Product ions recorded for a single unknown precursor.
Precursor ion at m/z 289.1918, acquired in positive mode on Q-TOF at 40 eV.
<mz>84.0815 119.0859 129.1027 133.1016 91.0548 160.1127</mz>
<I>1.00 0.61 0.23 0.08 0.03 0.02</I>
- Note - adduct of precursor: [M+H]+
- Candidate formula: C17H24N2O2
- Molecular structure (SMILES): Cc1ccc(CCC(=O)NC2CCCCNC2=O)c(C)c1
